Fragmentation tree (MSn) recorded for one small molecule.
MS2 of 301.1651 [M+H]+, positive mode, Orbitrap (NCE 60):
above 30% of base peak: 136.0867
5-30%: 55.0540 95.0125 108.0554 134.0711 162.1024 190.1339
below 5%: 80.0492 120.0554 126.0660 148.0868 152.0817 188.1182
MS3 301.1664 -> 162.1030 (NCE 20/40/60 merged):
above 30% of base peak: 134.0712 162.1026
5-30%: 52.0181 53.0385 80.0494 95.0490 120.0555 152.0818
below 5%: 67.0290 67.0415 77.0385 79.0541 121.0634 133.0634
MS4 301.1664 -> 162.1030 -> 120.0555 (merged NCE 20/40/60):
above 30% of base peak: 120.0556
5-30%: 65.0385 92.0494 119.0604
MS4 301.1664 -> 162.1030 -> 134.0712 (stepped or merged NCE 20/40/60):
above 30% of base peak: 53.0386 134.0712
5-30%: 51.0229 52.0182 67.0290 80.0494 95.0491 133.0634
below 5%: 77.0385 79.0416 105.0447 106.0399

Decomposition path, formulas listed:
C16H21N4O2+ -(C7H9NO2)-> C9H12N3+ -(C3H6)-> C6H6N3+
C16H21N4O2+ -(C7H9NO2)-> C9H12N3+ -(C2H4)-> C7H8N3+
Which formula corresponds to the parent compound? C16H20N4O2. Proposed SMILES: O=C(NC1CCN(c2cc(C3CC3)[nH]n2)CC1)c1ccco1.
